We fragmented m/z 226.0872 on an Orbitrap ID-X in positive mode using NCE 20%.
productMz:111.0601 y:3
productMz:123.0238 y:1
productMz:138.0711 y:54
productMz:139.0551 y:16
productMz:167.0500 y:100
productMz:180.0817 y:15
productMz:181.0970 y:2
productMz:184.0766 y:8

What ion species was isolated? [M+H]+. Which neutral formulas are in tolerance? C8H17Cl2N3 (-0.1 ppm), C11H12FNO3 (-0.9 ppm), C5H13FN5O2P (+3.7 ppm), C14H11NO2 (+4.2 ppm); 7 CHNOPSFCl formulas within 5 ppm. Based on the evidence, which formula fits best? C11H12FNO3. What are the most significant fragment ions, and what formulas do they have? 184.0766 C9H11FNO2+; 180.0817 C10H11FNO+; 167.0500 C9H8FO2+; 139.0551 C8H8FO+; 138.0711 C8H9FN+. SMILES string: CC(=O)NC(C(=O)O)c1ccc(F)c(C)c1.
